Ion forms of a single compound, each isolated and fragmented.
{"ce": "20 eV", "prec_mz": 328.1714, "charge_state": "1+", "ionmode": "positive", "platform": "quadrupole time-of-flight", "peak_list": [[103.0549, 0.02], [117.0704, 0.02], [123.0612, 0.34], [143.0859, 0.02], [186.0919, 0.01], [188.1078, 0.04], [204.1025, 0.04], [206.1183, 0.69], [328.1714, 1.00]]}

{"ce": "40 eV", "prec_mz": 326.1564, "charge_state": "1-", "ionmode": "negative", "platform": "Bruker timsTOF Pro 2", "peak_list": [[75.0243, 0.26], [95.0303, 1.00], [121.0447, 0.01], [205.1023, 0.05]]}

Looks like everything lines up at 327.1641 from 328.1714 as [M+H]+; 327.1637 from 326.1564 as [M-H]- neutral.
What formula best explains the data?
C20H22FNO2
What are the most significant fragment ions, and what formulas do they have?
from the [M+H]+ precursor, 206.1183 C12H16NO2+, 204.1025 C12H14NO2+, 123.0612 C8H8F+
What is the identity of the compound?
2-{1-[1-(2-fluorophenyl)ethyl]piperidin-4-yl}benzoic acid
Translate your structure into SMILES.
CC(c1ccccc1F)N1CCC(c2ccccc2C(=O)O)CC1
